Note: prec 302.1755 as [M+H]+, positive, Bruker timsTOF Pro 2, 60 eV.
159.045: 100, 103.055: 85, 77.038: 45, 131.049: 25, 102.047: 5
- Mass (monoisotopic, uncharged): 301.1678
- Candidate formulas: C18H23NO3 (+1.4 ppm), C13H23F4NO2 (+5.7 ppm), C12H25F2NO5 (-6.2 ppm); 17 CHNOPSFCl formulas within 10 ppm
- Chemical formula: C18H23NO3
- Precursor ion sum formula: C18H24NO3+
- Which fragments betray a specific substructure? 77.038 = phenyl
- In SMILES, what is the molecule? CCCC1(CO)CCN(C(=O)c2c(C)oc3ccccc23)C1
